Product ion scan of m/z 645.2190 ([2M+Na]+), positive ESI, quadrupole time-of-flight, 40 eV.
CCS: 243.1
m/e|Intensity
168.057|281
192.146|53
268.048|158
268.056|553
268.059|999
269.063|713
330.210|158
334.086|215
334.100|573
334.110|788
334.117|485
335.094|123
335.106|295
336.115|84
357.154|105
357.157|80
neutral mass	311.1158
formula	C18H17NO4
fragments	268.059 C15H10NO4+; 268.056 C13H11NNaO4+
smiles	CCC(=O)Oc1cccc(N2C(=O)C3C4C=CC(C4)C3C2=O)c1
